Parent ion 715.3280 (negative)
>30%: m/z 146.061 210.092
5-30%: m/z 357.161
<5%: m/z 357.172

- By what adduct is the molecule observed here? [2M-H]-
- So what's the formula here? C23H22N2O2
- Determine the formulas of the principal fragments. 357.161 C23H21N2O2-, 210.092 C14H12NO-, 146.061 C9H8NO-
- Please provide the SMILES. Cc1cccc(-c2cccc(C(=O)NC3CCCc4[nH]c(=O)ccc43)c2)c1
- Instrument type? Bruker timsTOF Pro 2
- Which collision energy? 40 eV
- Collision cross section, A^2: 275.3
